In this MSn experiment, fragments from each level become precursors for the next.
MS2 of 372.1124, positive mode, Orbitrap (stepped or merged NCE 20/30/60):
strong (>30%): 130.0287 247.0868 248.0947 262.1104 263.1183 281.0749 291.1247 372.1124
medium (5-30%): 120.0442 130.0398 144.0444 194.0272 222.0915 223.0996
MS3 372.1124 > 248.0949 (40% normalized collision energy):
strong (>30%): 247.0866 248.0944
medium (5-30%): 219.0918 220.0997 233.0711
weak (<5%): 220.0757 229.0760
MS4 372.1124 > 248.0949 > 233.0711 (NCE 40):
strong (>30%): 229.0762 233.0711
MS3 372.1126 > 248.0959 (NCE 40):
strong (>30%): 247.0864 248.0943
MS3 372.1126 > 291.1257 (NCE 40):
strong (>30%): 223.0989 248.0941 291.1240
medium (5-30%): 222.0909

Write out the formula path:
C17H18N5O3S+ -(H3NO2S)-> C17H15N4O+
Question: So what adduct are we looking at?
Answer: [M+H]+
Question: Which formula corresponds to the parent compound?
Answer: C17H17N5O3S
Question: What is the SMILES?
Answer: Cc1cc(S(N)(=O)=O)cc(NC(=O)c2cccc(-n3ccnn3)c2)c1C
